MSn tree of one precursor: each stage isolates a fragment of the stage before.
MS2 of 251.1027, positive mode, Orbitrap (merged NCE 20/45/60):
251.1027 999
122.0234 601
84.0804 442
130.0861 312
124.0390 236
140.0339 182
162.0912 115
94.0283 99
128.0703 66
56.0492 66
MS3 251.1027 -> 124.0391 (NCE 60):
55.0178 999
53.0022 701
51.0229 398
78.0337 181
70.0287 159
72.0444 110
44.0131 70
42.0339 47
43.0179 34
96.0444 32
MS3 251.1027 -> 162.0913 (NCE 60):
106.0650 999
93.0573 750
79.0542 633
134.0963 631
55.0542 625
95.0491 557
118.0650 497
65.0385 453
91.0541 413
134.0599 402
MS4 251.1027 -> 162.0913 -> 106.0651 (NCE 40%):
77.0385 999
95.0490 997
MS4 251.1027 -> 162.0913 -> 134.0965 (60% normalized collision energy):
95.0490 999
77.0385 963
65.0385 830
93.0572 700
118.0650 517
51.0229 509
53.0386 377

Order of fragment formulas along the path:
C12H15N2O4+ -(C6H9NO2)-> C6H6NO2+
Precursor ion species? [M+H]+
Formula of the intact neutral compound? C12H14N2O4
Which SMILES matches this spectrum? O=C(O)C1CCCCN1C(=O)c1ccc(=O)[nH]c1
